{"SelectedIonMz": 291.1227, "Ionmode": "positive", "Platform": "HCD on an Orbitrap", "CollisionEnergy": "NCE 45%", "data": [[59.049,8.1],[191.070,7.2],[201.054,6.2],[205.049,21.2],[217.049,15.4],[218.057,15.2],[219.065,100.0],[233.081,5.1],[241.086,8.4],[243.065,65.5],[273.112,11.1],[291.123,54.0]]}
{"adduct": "[M+H]+", "candidate_formulas": "C16H18O5 (0.0 ppm), C12H14F4N4 (-0.1 ppm), C9H18N6O3S (-2.4 ppm); 18 CHNOPSFCl formulas within 5 ppm", "formula": "C16H18O5", "fragments": "273.112 C16H17O4+, 243.065 C14H11O4+, 241.086 C15H13O3+, 219.065 C12H11O4+, 218.057 C12H10O4+, 217.049 C12H9O4+, 205.049 C11H9O4+, 59.049 C3H7O+", "rdbe": "8", "np_class": "Polyketides / Chromanes", "smiles": "COc1c2c(cc3oc(C)cc(=O)c13)OC(C(C)(C)O)C2", "name": "5-O-Methylvisamminol"}
